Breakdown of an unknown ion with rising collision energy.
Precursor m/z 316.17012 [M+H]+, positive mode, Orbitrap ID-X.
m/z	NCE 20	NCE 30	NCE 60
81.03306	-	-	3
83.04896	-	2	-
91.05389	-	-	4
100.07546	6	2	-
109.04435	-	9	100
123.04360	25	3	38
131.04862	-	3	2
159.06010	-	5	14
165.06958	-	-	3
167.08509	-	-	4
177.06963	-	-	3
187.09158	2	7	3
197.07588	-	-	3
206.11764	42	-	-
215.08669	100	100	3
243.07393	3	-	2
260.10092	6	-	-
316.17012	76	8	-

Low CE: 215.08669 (C14H12FO+) most intense. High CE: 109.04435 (C7H6F+) most intense.
Fragments: 215.08669 C14H12FO+; 206.11764 C12H16NO2+; 109.04435 C7H6F+
Formula: C19H22FNO2
Smiles: Fc1ccccc1COc1cccc(CNCC2CCCO2)c1
